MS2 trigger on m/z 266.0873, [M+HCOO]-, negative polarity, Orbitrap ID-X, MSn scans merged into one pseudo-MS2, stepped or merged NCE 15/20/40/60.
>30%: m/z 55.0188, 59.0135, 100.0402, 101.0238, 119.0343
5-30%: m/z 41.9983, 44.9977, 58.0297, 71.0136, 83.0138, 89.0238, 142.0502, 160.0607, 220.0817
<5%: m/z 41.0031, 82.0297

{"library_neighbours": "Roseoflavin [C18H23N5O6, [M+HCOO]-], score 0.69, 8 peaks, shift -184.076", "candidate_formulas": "C7H10F3N5 (+1.2 ppm), C9H16FNO2S (+2.3 ppm), C8H15NO6 (-3.8 ppm)", "formula": "C8H15NO6", "fragments": "101.0238 C4H5O3-; 59.0135 C2H3O2-; 55.0188 C3H3O-", "class": "Organic oxygen compounds / Organooxygen compounds", "np_class": "Carbohydrates / Aminosugars and aminoglycosides / Aminosugars", "groups": "amide, aldehyde, alcohol", "smiles": "CC(=O)NC(C=O)C(O)C(O)C(O)CO"}
